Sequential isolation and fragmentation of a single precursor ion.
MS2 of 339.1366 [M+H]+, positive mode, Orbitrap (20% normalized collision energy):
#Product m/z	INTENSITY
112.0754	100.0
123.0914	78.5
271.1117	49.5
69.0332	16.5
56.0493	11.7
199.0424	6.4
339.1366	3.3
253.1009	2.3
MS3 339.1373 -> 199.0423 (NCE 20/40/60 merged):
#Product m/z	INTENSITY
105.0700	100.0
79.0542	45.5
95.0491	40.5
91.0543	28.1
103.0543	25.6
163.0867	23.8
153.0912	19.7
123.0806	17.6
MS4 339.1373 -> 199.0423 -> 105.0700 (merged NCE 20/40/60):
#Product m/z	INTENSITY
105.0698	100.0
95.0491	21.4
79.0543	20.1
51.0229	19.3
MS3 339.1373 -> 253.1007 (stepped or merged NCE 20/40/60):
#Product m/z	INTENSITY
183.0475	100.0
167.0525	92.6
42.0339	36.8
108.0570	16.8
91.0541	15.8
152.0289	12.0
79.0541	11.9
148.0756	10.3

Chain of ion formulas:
C16H23N2O4S+ -(C7H12N2O)-> C9H11O3S+ -(CH2O3S)-> C8H9+
C16H23N2O4S+ -(C4H6O2)-> C12H17N2O2S+
1. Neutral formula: C16H22N2O4S
2. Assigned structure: COc1c(C)cc(S(=O)(=O)N2CCN(C(=O)C3CC3)C2)cc1C
3. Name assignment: 1-cyclopropanecarbonyl-3-(4-methoxy-3,5-dimethylbenzenesulfonyl)imidazolidine
